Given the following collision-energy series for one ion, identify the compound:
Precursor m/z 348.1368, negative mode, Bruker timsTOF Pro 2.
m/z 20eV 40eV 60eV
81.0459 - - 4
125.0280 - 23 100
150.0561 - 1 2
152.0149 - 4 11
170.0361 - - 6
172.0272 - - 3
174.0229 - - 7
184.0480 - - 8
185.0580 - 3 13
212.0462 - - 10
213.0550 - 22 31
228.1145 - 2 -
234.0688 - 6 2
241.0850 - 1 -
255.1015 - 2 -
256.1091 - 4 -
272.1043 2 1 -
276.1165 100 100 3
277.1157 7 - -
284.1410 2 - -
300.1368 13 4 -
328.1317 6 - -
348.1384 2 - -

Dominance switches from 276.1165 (C14H15FN3O2-) to 125.0280 (C6H4FNO-) across the collision energy range.
ADDUCT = [M-H]-
FORMULA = C17H20FN3O4
SMILES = Cc1nn(C(C)C)cc1C(=O)Nc1ccc(OC(C)C(=O)O)c(F)c1
